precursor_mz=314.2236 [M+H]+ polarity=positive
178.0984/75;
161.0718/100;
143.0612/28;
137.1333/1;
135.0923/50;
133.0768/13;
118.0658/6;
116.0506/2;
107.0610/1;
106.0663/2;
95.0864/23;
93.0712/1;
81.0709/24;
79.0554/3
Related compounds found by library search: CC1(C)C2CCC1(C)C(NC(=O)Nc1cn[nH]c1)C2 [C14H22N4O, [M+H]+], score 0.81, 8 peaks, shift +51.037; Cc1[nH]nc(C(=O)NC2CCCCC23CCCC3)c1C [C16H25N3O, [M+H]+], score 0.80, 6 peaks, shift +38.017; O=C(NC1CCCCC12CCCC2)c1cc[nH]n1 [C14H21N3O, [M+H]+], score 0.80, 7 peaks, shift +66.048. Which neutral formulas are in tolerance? C11H29ClFN7 (+2.0 ppm), C19H27N3O (+2.9 ppm), C18H32ClNO (-2.9 ppm), C13H29F2N3O3 (-4.4 ppm), C12H24FN9 (+7.8 ppm); 11 CHNOPSFCl formulas within 10 ppm. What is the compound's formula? C19H27N3O. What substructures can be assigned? aniline nitrogen; urea; benzene ring. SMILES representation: NC(=O)N1CCc2ccc(NC3CCC4(CCCC4)CC3)cc21. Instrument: Bruker timsTOF Pro 2. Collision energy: 40 eV. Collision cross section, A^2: 184.7.
